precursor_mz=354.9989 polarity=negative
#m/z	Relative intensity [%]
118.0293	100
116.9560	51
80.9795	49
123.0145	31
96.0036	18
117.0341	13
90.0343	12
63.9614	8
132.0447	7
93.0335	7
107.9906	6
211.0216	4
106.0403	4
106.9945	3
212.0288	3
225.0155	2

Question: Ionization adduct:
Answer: [M-H]-
Question: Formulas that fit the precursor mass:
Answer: C14H13ClN2O3S2 (+1.6 ppm), C9H15Cl2FO9 (-4.3 ppm), C14H7F3N2O4S (-4.7 ppm), C17H9FN2O2S2 (-7.8 ppm), C7H5Cl2F3N10 (+9.5 ppm); 169 CHNOPSFCl formulas within 10 ppm
Question: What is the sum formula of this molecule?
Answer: C14H13ClN2O3S2
Question: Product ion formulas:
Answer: 123.0145 C6H5NS-, 118.0293 C7H4NO-, 117.0341 C8H5O-, 116.9560 C4H2ClS-, 96.0036 C5H4S-, 90.0343 C6H4N-, 80.9795 C4HS-, 63.9614 O2S-
Question: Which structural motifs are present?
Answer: sulfonamide; benzene ring; thiophene; aryl chloride
Question: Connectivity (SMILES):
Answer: CC(NS(=O)(=O)Cc1noc2ccccc12)c1ccc(Cl)s1
Question: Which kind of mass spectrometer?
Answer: Bruker timsTOF Pro 2
Question: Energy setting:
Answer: 60 eV
Question: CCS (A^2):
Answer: 184.4
